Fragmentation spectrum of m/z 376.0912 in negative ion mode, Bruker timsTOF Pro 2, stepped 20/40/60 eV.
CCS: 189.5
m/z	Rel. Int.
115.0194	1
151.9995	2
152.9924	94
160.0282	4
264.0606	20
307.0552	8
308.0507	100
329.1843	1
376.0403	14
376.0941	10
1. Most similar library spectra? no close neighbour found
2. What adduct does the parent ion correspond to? [M-H]-
3. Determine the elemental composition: C18H14F3N3O3
4. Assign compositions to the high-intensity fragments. 160.0282 C8H4N2O2-
5. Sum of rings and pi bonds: 12
6. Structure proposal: O=C(Cn1[nH]c(=O)c2ccccc2c1=O)NCc1cccc(C(F)(F)F)c1
